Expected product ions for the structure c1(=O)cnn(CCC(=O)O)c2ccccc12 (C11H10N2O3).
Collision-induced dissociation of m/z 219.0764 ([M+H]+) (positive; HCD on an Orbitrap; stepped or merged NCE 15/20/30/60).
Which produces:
m/z:65.0382; RelativeIntensity:10.5 | m/z:91.0538; RelativeIntensity:3.8 | m/z:92.0491; RelativeIntensity:51.0 | m/z:147.0550; RelativeIntensity:49.6 | m/z:159.0065; RelativeIntensity:3.6 | m/z:219.0764; RelativeIntensity:100.0
